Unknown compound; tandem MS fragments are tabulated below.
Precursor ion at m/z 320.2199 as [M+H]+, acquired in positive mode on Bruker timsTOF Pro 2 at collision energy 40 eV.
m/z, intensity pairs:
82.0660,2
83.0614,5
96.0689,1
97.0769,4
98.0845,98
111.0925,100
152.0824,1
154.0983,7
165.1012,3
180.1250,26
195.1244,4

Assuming [M+H]+, what neutral mass results? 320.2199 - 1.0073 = 319.2126 Da.
Only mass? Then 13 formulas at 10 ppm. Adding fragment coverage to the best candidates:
C15H25N7O +1.8 ppm, 100%
C12H26FN7O2 -1.8 ppm, 97%
C15H33N3S2 +3.2 ppm, 85%
C13H30N5O2P -3.4 ppm, 86%
C12H29N7OS -8.8 ppm, 86%
Looks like C15H25N7O is the answer: fragments fit, +1.8 ppm, RDBE 7.
Product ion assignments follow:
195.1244 C9H15N4O+, loss of C6H11N3
180.1250 C8H14N5+, loss of C7H12N2O
154.0983 C7H12N3O+, loss of C8H14N4
111.0925 C6H11N2+, loss of C9H15N5O
98.0845 C5H10N2+, loss of C10H16N5O
97.0769 C5H9N2+, loss of C10H17N5O
83.0614 C4H7N2+, loss of C11H19N5O
Fragments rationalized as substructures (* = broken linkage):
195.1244 *CN1CCN(C)C(c2nc(C)no2)C1
180.1250 *C1CN(Cc2ncnn2*)CCN1C
111.0925 *CN1CCN(C)C(*)C1
98.0845 *C1CN(*)CCN1C
On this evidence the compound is 4-[(1-tert-butyl-1H-1,2,4-triazol-5-yl)methyl]-1-methyl-2-(3-methyl-1,2,4-oxadiazol-5-yl)piperazine (C15H25N7O), SMILES Cc1noc(C2CN(Cc3ncnn3C(C)(C)C)CCN2C)n1.
